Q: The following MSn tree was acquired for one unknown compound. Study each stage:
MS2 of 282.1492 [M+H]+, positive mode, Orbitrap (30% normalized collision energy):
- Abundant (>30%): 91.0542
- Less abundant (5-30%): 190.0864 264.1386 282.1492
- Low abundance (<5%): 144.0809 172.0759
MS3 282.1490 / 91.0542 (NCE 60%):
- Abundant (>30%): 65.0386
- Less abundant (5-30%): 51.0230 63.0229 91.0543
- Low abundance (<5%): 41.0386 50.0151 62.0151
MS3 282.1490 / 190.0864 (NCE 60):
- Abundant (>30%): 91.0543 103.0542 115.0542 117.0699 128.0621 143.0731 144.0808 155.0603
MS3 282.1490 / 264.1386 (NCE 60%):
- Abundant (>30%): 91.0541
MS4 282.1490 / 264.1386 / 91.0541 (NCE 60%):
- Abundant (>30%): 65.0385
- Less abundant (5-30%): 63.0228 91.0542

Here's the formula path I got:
C18H20NO2+, minus C11H13NO2 gives C7H7+
C18H20NO2+, minus C7H8 gives C11H12NO2+
C18H20NO2+, minus H2O gives C18H18NO+, minus C11H11NO gives C7H7+
- Write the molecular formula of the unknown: C18H19NO2
- Enter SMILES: O=C(O)C1CN(Cc2ccccc2)CC1c1ccccc1
